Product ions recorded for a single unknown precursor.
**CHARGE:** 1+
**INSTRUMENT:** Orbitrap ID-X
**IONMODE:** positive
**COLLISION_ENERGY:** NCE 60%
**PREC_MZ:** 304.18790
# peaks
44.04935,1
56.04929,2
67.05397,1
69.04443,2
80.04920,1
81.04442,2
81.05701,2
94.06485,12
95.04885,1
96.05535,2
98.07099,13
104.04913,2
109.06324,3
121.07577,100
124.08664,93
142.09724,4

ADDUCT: [M+H]+
FORMULA: C14H21N7O
SMILES: C1(NC(=O)NC(C)c2n[nH]c(CC)n2)CCCc2cn[nH]c21
